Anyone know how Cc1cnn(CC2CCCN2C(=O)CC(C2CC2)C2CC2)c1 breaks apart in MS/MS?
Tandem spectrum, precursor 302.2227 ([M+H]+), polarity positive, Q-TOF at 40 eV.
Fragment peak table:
(67.055 6), (81.070 5), (84.081 100), (91.055 7), (93.071 18), (95.086 82), (109.102 7), (126.092 9), (138.092 9), (166.135 11), (192.114 6), (220.171 51)
CCS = 176.3
